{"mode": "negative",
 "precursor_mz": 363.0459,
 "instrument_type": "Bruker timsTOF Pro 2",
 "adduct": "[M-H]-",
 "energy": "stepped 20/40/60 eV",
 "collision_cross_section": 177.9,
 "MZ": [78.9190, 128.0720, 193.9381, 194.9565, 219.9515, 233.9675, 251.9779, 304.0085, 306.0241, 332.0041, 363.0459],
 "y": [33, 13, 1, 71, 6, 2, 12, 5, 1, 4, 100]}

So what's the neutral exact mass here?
364.0535
Formula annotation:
C15H17BrN4O2
What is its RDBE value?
9
Structure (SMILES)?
CNC(=O)C1CCCCN1C(=O)c1n[nH]c2ccc(Br)cc12
